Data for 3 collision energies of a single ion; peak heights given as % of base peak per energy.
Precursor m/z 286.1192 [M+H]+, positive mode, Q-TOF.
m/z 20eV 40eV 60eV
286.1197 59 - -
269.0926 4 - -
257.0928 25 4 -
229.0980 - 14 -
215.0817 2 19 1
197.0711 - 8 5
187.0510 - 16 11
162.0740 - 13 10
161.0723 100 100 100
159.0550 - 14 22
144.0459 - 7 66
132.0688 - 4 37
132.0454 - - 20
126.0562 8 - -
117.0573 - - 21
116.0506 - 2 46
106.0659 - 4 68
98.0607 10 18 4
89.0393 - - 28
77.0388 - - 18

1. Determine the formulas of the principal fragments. 257.0928 C14H13N2O3+, 229.0980 C13H13N2O2+, 215.0817 C12H11N2O2+, 187.0510 C10H7N2O2+, 161.0723 C9H9N2O+, 159.0550 C9H7N2O+, 144.0459 C9H6NO+, 132.0688 C8H8N2+
2. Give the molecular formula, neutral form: C15H15N3O3
3. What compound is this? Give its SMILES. O=C1CCC(C(=O)Nc2cccc(-c3ncco3)c2)CN1
